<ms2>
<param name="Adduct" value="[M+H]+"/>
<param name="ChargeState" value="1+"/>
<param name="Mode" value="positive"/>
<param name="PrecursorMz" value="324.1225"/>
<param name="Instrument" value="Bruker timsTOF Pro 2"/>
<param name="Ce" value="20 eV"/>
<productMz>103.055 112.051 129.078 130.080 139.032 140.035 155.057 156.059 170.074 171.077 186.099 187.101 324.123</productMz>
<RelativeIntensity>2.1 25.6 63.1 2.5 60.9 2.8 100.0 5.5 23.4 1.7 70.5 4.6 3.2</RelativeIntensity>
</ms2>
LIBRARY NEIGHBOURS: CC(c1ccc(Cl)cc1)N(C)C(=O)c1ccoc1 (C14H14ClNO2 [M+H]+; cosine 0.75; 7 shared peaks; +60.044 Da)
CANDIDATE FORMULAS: C7H17F4N7OS (+0.3 ppm), C14H18ClN5O2 (+1.0 ppm), C11H18F5NO4 (-1.2 ppm), C13H23Cl2N3O2 (-4.7 ppm), C8H20ClF2N5O4 (-6.1 ppm); 53 CHNOPSFCl formulas within 10 ppm
FORMULA: C14H18ClN5O2
GROUPS: urea, benzene ring, aryl chloride
SMILES: CC(c1cccc(Cl)c1)N(C)C(=O)NCc1n[nH]c(=O)n1C
